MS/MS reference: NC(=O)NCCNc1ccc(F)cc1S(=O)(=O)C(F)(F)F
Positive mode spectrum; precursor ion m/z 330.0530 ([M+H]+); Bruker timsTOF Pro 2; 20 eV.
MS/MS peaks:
87.056, 1000 (C3H7N2O+); 287.048, 506 (C9H11F4N2O2S+); 180.070, 459;
313.027, 388 (C10H9F4N2O3S+); 270.021, 262 (C9H8F4NO2S+); 197.097, 199 (C9H12FN3O+);
330.054, 186 (C10H12F4N3O3S+); 137.064, 108; 154.091, 34 (C8H11FN2+)
CCS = 160.8
